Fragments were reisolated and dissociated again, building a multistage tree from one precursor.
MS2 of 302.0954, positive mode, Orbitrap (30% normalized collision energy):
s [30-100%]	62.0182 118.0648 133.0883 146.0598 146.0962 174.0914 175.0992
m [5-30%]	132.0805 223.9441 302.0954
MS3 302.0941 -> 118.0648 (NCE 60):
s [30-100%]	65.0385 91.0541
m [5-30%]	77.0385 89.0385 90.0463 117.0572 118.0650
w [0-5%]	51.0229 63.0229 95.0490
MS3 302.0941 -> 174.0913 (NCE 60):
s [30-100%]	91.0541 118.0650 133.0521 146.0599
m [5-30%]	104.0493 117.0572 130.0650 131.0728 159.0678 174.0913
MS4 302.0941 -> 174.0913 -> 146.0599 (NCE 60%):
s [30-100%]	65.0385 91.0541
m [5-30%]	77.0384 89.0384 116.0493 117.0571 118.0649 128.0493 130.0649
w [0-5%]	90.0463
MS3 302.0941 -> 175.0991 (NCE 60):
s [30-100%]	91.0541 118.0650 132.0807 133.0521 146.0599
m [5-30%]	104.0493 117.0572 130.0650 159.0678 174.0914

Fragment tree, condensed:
C17H17ClNO2+ -(C9H9ClO2)-> C8H8N+
C17H17ClNO2+ -(C6H5ClO)-> C11H12NO+ -(C2H4)-> C9H8NO+
C17H17ClNO2+ -(C6H4ClO)-> C11H13NO+
Question: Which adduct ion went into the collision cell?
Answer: [M+H]+
Question: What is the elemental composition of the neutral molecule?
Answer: C17H16ClNO2
Question: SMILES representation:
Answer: O=C(COc1ccccc1Cl)N1CCCc2ccccc21
